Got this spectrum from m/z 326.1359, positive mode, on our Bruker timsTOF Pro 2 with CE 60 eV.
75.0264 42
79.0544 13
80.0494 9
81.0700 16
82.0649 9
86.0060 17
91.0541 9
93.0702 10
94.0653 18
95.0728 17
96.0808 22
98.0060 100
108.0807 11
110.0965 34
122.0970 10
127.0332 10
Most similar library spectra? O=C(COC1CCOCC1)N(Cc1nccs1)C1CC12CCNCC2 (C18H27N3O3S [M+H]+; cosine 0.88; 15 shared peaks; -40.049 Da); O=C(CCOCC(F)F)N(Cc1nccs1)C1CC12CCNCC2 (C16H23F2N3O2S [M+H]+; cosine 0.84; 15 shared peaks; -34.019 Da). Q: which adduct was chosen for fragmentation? [M+H]+. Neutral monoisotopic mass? 325.1283. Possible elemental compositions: C15H23N3OS2 (+1.1 ppm), C17H24ClNOS (+5.9 ppm), C11H20F5NO4 (-8.1 ppm); 46 CHNOPSFCl formulas within 10 ppm. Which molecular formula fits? C15H23N3OS2. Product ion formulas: 110.0965 C7H12N+; 98.0060 C4H4NS+; 75.0264 C3H7S+. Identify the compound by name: N-{6-azaspiro[2.5]octan-1-yl}-3-(methylsulfanyl)-N-[(1,3-thiazol-2-yl)methyl]propanamide. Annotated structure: CSCCC(=O)N(Cc1nccs1)C1CC12CCNCC2.
